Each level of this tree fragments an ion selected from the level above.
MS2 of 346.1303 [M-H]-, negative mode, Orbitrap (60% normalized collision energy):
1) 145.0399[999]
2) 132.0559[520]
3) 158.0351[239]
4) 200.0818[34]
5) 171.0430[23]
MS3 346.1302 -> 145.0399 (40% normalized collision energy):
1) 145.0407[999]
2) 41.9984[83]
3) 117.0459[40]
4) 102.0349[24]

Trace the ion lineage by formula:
C19H16N5O2- -(C11H11N3O)-> C8H5N2O-
FORMULA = C19H17N5O2
SMILES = c1cccc2nc(NC(=O)C(CC)n3cnc4ccccc4c3=O)[nH]c12
